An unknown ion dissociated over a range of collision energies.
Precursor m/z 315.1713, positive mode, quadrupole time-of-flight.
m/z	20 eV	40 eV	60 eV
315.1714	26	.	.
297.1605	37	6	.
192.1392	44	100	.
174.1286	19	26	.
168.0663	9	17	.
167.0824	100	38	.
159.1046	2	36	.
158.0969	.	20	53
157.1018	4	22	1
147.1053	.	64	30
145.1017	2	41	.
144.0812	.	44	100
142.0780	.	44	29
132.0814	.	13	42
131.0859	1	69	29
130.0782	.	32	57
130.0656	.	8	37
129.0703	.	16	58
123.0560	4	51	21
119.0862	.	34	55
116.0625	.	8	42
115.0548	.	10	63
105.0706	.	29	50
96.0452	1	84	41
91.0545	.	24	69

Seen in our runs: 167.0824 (C8H11N2O2+) tops the low-energy scan, 144.0812 (C10H10N+) tops the high-energy scan.
Which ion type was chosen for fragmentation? [M+H]+
Formula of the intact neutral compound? C18H22N2O3
Structure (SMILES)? Cc1ccc(C2CN(C(=O)Cc3cc(C)on3)CCO2)c(C)c1
Identified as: 1-[2-(2,4-dimethylphenyl)morpholin-4-yl]-2-(5-methyl-1,2-oxazol-3-yl)ethan-1-one
